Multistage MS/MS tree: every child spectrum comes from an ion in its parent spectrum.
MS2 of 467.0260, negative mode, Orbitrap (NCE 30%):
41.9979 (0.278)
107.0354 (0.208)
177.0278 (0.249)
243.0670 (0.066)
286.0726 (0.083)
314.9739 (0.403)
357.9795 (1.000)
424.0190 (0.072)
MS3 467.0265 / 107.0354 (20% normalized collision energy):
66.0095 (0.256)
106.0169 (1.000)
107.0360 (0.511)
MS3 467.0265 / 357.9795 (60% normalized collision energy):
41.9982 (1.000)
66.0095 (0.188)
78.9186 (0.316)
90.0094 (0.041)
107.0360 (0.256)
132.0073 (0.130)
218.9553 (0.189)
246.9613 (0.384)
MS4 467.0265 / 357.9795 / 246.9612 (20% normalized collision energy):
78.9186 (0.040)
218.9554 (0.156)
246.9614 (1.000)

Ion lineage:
C20H13BrFN6O2-, minus C7H6F gives C13H7BrN6O2-
1. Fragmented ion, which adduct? [M-H]-
2. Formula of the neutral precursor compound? C20H14BrFN6O2
3. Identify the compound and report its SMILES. Cn1c(=O)[nH]c(=O)c2c1n1c(-c3ccc(Br)cc3)nnc1n2Cc1ccc(F)cc1
